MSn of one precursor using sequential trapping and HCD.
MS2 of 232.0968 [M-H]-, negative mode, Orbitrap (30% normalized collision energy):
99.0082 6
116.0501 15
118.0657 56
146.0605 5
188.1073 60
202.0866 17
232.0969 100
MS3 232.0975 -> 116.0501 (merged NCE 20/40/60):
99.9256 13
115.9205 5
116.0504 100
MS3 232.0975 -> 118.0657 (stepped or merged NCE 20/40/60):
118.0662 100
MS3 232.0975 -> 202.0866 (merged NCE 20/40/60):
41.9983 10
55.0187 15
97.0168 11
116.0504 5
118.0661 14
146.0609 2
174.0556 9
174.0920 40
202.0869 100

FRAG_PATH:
C13H14NO3- -(C5H8O3)-> C8H6N-
C13H14NO3- -(C5H6O3)-> C8H8N-
C13H14NO3- -(CH2O)-> C12H12NO2-
{"formula": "C13H15NO3", "smiles": "Cc1ccc(CN2CC(C(=O)O)CC2=O)cc1"}
